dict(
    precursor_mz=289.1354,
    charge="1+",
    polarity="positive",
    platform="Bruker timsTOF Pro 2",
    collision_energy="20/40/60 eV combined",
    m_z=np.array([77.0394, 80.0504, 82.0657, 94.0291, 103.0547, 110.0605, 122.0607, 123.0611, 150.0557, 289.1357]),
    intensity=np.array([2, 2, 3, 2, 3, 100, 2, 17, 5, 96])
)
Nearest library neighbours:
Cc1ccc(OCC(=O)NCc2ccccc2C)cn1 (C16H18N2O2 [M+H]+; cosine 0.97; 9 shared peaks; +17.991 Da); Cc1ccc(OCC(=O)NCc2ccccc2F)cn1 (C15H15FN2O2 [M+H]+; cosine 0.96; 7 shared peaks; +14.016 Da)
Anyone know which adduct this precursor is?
[M+H]+
So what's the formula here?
C16H17FN2O2
Best-matching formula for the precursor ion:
C16H18FN2O2+
Putative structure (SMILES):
Cc1ccc(OCC(=O)NCc2ccc(C)c(F)c2)cn1
Any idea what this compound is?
N-[(3-fluoro-4-methylphenyl)methyl]-2-[(6-methylpyridin-3-yl)oxy]acetamide
